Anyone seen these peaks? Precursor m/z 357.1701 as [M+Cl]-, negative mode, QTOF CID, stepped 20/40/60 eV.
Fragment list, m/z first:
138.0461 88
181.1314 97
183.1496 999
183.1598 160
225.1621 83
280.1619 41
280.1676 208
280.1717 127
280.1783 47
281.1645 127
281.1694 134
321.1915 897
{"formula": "C16H26N4O3", "smiles": "Cc1noc(C)c1NC(=O)N1CCCC(CNC(=O)C(C)C)C1"}
